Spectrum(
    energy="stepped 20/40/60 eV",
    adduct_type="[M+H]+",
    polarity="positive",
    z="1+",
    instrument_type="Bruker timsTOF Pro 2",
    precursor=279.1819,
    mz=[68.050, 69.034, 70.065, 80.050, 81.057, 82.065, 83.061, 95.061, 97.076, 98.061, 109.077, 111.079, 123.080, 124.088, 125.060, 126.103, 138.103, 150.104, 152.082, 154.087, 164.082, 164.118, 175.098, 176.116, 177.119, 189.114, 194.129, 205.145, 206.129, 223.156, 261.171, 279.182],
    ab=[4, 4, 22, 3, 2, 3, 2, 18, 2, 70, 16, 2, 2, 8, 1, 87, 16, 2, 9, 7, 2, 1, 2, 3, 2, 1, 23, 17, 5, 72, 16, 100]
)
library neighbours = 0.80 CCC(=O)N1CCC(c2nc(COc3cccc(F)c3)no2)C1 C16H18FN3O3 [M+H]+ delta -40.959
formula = C14H22N4O2
diagnostic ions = 70.065 = pyrrolinium (proline/pyrrolidine immonium)
groups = amide, pyrrolidine, pyrazole
smiles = CCC(=O)N1CCC(C(=O)Nc2cn(C)nc2CC)C1
name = N-(3-ethyl-1-methyl-1H-pyrazol-4-yl)-1-propanoylpyrrolidine-3-carboxamide
